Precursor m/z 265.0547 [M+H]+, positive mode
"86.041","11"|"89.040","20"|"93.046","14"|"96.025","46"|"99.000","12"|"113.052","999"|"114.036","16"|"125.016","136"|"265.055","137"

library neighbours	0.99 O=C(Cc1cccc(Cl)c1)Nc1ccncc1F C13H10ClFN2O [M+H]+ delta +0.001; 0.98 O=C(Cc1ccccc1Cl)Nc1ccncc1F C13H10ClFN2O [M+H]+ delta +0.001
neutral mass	264.0466
candidate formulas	C10H13FO5S (+2.5 ppm), C13H10ClFN2O (+3.2 ppm), C16H9ClN2 (+7.6 ppm); 35 CHNOPSFCl formulas within 10 ppm
formula	C13H10ClFN2O
fragments	113.052 C5H6FN2+, 96.025 C5H3FN+
smiles	O=C(Cc1ccc(Cl)cc1)Nc1ccncc1F
instrument	Bruker timsTOF Pro 2
collision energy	stepped 20/40/60 eV
ccs	160.7
